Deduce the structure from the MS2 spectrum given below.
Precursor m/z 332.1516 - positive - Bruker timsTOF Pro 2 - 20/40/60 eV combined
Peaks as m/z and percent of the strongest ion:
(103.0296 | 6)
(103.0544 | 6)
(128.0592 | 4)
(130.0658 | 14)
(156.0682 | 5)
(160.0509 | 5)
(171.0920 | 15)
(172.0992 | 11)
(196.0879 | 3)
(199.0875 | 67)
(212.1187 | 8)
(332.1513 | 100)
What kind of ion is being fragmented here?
[M+H]+
Calculate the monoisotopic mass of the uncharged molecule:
331.1433
Give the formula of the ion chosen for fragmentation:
C19H18N5O+
Assign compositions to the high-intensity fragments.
212.1187 C13H14N3+, 199.0875 C12H11N2O+, 172.0992 C11H12N2+, 171.0920 C11H11N2+, 103.0296 C6H3N2+
Give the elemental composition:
C19H17N5O
Hydrogen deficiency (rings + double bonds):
14
Structure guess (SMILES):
Cc1cc(C)n(-c2ccc(C(=O)N(C)c3ncccc3C#N)cc2)n1
